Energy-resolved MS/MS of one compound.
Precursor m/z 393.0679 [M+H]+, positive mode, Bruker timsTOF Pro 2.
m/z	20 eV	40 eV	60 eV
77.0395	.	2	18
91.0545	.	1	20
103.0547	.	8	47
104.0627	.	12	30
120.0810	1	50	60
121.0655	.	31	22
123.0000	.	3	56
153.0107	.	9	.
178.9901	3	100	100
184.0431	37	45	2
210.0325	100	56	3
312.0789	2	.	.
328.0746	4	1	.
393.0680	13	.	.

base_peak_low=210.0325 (C10H9ClNO2+); base_peak_high=178.9901 (C9H4ClO2+)
Q: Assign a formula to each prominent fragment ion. 210.0325 C10H9ClNO2+; 184.0431 C8H10NO2S+; 178.9901 C9H4ClO2+; 123.0000 C7H4Cl+; 104.0627 C8H8+; 103.0547 C8H7+; 91.0545 C7H7+; 77.0395 C6H5+. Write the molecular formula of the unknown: C18H17ClN2O4S. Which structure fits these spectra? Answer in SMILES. CC(c1ccc(S(N)(=O)=O)cc1)N(C)C(=O)c1cc2cc(Cl)ccc2o1.
